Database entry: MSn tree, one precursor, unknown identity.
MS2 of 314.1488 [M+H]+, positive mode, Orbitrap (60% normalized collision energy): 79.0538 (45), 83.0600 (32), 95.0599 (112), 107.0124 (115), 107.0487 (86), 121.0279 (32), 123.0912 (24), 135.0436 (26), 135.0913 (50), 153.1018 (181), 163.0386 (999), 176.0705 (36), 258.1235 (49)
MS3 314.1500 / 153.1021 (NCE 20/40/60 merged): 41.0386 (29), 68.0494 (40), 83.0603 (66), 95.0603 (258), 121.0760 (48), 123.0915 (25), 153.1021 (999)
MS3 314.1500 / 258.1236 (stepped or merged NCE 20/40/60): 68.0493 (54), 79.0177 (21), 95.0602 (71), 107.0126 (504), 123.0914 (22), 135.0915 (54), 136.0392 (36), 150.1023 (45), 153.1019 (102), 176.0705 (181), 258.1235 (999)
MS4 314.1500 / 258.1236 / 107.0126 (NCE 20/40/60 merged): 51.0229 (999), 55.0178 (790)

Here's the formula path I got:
C17H20N3O3+, minus C3H4O gives C14H16N3O2+, minus C8H13N3 gives C6H3O2+
Formula:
C17H19N3O3
Report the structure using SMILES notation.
Cc1cnn(CC2CN(C(=O)c3cccc4c3OCCO4)C2)c1
